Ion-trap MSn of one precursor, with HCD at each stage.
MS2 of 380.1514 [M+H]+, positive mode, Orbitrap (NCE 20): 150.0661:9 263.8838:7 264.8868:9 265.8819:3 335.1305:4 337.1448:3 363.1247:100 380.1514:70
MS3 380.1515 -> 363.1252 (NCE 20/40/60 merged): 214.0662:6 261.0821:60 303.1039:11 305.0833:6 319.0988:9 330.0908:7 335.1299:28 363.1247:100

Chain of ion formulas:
C20H19FN5O2+ -(H3N)-> C20H16FN4O2+
What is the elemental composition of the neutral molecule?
C20H18FN5O2
Into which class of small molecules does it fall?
Organoheterocyclic compounds > Pyridines and derivatives > Phenylpyridines
Annotation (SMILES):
COc1cccc(-c2cc(F)ccc2C2Cc3nc(N)nc(C)c3C(=O)N2)n1
Assigned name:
NVP-HSP990
